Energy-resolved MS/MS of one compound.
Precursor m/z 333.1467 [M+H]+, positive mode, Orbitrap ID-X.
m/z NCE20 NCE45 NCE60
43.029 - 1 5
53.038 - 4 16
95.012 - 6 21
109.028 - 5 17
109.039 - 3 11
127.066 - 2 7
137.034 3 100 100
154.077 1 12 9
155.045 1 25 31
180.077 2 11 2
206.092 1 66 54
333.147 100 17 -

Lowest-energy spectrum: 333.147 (C15H18FN6O2+) on top. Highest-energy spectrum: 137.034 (C6H5N2O2+) on top.
Fragment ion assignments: 206.092 C10H12N3O2+, 180.077 C8H10N3O2+, 154.077 C7H9FN3+, 137.034 C6H5N2O2+, 109.039 C5H5N2O+, 53.038 C4H5+. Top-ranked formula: C15H17FN6O2. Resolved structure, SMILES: Cc1ncnc(N2CCN(C(=O)c3ccc(=O)n(C)n3)CC2)c1F.
